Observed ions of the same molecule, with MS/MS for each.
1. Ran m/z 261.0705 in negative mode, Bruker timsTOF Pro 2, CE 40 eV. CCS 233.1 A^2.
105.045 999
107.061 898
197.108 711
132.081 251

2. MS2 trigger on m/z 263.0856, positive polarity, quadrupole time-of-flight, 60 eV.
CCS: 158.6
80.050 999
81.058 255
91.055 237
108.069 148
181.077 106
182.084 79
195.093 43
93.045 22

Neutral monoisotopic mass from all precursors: 262.0778 from 261.0705 as [M-H]-; 262.0783 from 263.0856 as [M+H]+.
Formula: C13H14N2O2S. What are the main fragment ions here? from the [M+H]+ precursor, 108.069 C6H8N2+, 91.055 C7H7+, 80.050 C5H6N+. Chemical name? 4-methyl-N-(4-methylpyridin-2-yl)benzene-1-sulfonamide. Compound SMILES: Cc1ccc(S(=O)(=O)Nc2cc(C)ccn2)cc1.
